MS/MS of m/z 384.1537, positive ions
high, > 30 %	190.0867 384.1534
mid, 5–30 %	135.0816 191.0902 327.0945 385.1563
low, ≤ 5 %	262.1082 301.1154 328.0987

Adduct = [M+Na]+
Neutral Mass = 361.1638
Candidate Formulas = C18H23N3O5 (+2.0 ppm), C21H22F3NO (-2.4 ppm), C16H25F2N3O2S (+2.6 ppm), C14H27F3NO4P (+4.2 ppm); 66 CHNOPSFCl formulas within 10 ppm
Formula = C18H23N3O5
Smiles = CC(OC(=O)c1ccc(N2CCOCC2)cc1)C(=O)NC(=O)NC1CC1
Name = 1-[(cyclopropylcarbamoyl)amino]-1-oxopropan-2-yl 4-(morpholin-4-yl)benzoate
Instrument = Bruker timsTOF Pro 2
Collision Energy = 20/40/60 eV combined
Ccs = 201.4
